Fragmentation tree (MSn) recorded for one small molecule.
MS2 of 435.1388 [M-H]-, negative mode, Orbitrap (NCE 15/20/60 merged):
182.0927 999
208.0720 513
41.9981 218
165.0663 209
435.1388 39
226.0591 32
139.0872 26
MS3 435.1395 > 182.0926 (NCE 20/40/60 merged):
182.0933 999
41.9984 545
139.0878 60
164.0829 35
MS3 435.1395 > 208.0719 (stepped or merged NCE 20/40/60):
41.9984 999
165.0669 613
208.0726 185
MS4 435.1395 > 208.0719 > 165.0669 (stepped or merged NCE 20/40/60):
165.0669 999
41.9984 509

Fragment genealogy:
C19H18F3N6O3- -(C11H6F3N3O)-> C8H12N3O2-
C19H18F3N6O3- -(C10H8F3N3)-> C9H10N3O3- -(CHNO)-> C8H9N2O2-
Question: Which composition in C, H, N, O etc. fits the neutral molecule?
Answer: C19H19F3N6O3
Question: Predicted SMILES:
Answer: O=C(NCC1CCCC12NC(=O)NC2=O)Nc1ccn(-c2cccc(C(F)(F)F)c2)n1
